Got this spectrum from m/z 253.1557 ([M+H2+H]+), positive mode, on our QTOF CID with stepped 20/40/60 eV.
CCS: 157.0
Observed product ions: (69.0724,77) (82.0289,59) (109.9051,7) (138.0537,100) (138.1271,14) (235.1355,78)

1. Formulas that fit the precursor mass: C11H23O4P (-2.5 ppm), C13H18N2O3 (+4.1 ppm), C13H18F4 (-6.8 ppm), C8H19ClN6O (+7.5 ppm); 10 CHNOPSFCl formulas within 10 ppm
2. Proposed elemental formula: C13H18N2O3
3. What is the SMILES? CCc1onc(C)c1C(=O)N1CC(O)C2(CC2)C1
